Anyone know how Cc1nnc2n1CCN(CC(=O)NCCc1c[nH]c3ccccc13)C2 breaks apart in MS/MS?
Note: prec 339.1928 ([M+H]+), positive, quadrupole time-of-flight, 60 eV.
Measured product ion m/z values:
96.056; 0.41 | 110.072; 0.31 | 117.070; 0.23 | 123.068; 0.36
137.083; 0.57 | 138.091; 0.42 | 143.074; 0.21 | 144.081; 1.00
